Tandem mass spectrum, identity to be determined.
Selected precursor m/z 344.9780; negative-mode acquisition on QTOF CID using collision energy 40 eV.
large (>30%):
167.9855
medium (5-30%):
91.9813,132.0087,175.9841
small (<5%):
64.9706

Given [M-H]-, one obtains M = 344.9780 + 1.0073 = 345.9853 Da.
Considering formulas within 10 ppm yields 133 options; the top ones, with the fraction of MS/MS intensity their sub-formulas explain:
C12H11ClN2O4S2 +1.2 ppm, 100%
C11H11N2O5PS2 +1.7 ppm, 100%
C10H4F6N2O3S +1.7 ppm, 100%
Fragment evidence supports C12H11ClN2O4S2 and C11H11N2O5PS2 equally; accepted formula C12H11ClN2O4S2 at +1.2 ppm with RDBE 8.
Which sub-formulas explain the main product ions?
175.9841 C5H6NO2S2-, loss of C7H4ClNO2
167.9855 C7H3ClNO2-, loss of C5H7NO2S2
132.0087 C7H2NO2-, loss of C5H8ClNO2S2
91.9813 CH2NO2S-, loss of C11H8ClNO2S
Fragment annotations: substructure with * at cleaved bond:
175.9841 *c1cc(S(=O)(=O)NC)cs1
167.9855 *C(=O)Nc1ccc(Cl)cc1O
132.0087 *C(=O)Nc1ccc(*)cc1O
91.9813 *S(=O)(=O)NC
Compound: N-(4-chloro-2-hydroxyphenyl)-4-(methylsulfamoyl)thiophene-2-carboxamide. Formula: C12H11ClN2O4S2. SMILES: CNS(=O)(=O)c1csc(C(=O)Nc2ccc(Cl)cc2O)c1.
